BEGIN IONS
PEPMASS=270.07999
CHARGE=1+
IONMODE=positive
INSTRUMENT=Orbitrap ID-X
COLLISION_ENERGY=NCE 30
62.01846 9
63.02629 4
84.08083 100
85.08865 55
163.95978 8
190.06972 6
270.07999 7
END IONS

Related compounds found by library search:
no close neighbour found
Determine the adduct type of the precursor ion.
[M+H]+
Which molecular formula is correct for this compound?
C12H15NO4S
Structure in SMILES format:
c1ccc(C(=O)O)cc1S(=O)(=O)N1CCCCC1
